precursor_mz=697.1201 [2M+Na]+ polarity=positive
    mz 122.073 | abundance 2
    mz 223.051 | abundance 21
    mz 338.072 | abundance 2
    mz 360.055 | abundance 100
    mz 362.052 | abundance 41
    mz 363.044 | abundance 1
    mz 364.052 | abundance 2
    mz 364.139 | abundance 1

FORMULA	C15H16ClN3O2S
SMILES	c1ccc(-c2nnc(SCC(=O)NC3CCCC3)o2)c(Cl)c1
INSTRUMENT	Bruker timsTOF Pro 2
COLLISION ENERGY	40 eV
CCS	254.3
